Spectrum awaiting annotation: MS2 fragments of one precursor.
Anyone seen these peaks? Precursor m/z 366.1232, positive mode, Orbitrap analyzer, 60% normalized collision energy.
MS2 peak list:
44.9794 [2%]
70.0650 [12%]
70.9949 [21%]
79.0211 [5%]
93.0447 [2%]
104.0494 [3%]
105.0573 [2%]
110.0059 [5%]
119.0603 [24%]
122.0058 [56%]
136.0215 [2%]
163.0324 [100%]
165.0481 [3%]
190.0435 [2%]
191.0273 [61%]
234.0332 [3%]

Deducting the [M+H]+ adduct from the precursor gives 366.1232 - 1.0073 = 365.1159 Da.
At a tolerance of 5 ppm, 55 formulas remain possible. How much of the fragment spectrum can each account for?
C15H19N5O4S +0.4 ppm, 100%
C13H21F2N5OS2 +1.0 ppm, 78%
C12H20FN5O5S -2.7 ppm, 78%
C10H20ClN9O2S +2.7 ppm, 78%
C16H15N9S -3.3 ppm, 77%
C15H19N5O4S is favoured by the fragmentation data (+0.4 ppm; RDBE 9).
Fragment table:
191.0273 C9H7N2OS+, loss of C6H13N3O3
163.0324 C8H7N2S+, loss of C7H13N3O4
110.0059 C5H4NS+, loss of C10H16N4O4
70.0650 C4H8N+, loss of C11H12N4O4S
Product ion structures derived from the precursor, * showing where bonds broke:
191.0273 *C(=O)c1sc(-n2cccc2)nc1C
163.0324 *c1sc(-n2cccc2)nc1C
Answer: EiM08-09953; C15H19N5O4S; Cc1nc(-n2cccc2)sc1C(=O)NC(CCCNC(N)=O)C(=O)O
